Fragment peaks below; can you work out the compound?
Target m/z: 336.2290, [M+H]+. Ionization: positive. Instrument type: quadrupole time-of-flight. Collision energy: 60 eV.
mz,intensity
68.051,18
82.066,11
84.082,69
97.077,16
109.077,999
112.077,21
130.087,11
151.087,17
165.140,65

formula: C18H29N3O3
smiles: n1(CC(C)C)nc(C)c(CCC(=O)N2CCC(C)(C(=O)O)C2)c1C
